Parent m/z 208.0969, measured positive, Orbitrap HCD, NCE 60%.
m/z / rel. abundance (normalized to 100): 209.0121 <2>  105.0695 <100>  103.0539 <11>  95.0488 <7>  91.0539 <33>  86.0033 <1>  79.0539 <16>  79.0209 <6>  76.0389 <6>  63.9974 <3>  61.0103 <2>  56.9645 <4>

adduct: [M+H]+
formula: C11H13NO3
smiles: c1ccccc1CCC(=O)NCC(=O)O
name: Phenylpropionylglycine
